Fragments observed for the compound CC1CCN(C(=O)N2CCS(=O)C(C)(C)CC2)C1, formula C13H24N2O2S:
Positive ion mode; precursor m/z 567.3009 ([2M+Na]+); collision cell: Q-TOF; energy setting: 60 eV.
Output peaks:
123.101 2
153.073 2
184.041 7
210.058 40
219.146 5
219.151 2
295.145 100
CCS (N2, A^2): 233.4
